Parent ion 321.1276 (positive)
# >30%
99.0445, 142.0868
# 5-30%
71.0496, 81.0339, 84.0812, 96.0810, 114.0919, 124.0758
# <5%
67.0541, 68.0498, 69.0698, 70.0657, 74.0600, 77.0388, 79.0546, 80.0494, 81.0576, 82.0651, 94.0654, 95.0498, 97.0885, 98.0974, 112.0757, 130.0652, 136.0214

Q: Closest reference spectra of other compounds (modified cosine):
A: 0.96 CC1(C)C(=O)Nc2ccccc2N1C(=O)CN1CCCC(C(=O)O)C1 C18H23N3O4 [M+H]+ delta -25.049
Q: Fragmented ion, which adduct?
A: [M+H]+
Q: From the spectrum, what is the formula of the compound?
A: C16H20N2O3S
Q: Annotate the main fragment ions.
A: 142.0868 C7H12NO2+, 99.0445 C5H7O2+, 84.0812 C5H10N+
Q: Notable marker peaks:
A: 84.0812 = tetrahydropyridinium (piperidine type)
Q: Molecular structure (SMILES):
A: O=C(O)C1CCCN(CC(=O)N2CCSc3ccccc32)C1
Q: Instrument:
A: Bruker timsTOF Pro 2
Q: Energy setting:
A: 60 eV
Q: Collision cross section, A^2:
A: 174.9
